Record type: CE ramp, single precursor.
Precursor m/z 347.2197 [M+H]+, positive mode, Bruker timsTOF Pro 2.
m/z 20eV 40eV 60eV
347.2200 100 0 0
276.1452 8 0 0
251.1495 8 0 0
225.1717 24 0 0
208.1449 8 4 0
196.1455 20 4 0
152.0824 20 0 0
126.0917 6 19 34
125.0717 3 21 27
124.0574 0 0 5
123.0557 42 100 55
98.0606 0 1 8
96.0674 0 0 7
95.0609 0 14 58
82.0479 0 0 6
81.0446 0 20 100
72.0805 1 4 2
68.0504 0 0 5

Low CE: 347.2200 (C17H27N6O2+) most intense. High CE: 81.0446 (C4H5N2+) most intense.
{"fragments": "225.1717 C11H21N4O+; 196.1455 C10H18N3O+; 152.0824 C7H10N3O+; 126.0917 C7H12NO+; 125.0717 C6H9N2O+; 123.0557 C6H7N2O+; 95.0609 C5H7N2+; 81.0446 C4H5N2+", "formula": "C17H26N6O2", "smiles": "CCN1CCOC(CNC(=O)CCc2c[nH]cn2)C1c1ccnn1C", "name": "N-{[(2S,3S)-4-ethyl-3-(1-methyl-1H-pyrazol-5-yl)morpholin-2-yl]methyl}-3-(1H-imidazol-4-yl)propanamide"}
